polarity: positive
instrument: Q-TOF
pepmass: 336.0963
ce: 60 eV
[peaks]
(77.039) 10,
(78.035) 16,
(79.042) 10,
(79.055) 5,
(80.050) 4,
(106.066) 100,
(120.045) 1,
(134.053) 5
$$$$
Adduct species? [M+H]+
Formula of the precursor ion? C16H13F3N3O2+
Predicted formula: C16H12F3N3O2
Any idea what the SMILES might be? CC(C(=O)Nc1cccc2oc(C(F)(F)F)nc12)c1cccnc1
